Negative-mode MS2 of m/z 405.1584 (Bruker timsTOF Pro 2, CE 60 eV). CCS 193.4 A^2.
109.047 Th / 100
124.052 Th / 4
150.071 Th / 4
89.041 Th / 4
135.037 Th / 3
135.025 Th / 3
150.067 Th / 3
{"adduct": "[M+HCOO]-", "formula": "C18H21FN4O3", "smiles": "c1(C2CCN(C(=O)CNC(=O)Cc3cccc(F)c3)CC2)nc(C)no1"}
